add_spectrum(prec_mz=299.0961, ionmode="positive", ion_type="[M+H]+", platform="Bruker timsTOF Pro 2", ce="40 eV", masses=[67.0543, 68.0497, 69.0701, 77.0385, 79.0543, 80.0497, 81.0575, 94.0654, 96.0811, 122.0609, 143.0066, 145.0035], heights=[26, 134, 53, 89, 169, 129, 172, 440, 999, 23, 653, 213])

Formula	C14H16ClFN2O2
Groups	alcohol; urea; benzene ring; pyrrolidine; aryl fluoride; aryl chloride
Smiles	O=C(NCc1ccc(Cl)cc1F)N1CC(O)C2(CC2)C1
